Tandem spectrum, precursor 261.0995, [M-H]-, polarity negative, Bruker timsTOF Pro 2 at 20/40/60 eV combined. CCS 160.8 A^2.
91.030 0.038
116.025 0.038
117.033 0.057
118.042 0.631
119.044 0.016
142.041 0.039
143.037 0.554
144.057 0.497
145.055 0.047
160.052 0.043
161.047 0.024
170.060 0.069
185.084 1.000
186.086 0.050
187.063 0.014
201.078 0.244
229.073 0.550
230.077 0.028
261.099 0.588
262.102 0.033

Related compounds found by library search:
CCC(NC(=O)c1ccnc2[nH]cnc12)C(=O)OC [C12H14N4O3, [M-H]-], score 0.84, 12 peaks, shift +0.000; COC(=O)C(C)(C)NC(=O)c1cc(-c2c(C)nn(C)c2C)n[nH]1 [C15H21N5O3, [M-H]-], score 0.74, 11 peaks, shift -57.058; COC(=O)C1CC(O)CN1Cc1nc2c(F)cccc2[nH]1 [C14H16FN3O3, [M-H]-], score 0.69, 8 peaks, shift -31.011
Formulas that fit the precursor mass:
C12H14N4O3 (+0.7 ppm), C7H15ClN8O (+4.0 ppm), C7H14F4N4O2 (+5.7 ppm), C6H16F2N4O5 (-8.0 ppm), C12H14F4N2 (-9.7 ppm); 16 CHNOPSFCl formulas within 10 ppm
Best-fit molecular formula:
C12H14N4O3
Annotated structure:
COC(=O)C(C)(C)NC(=O)c1ccnc2[nH]cnc12
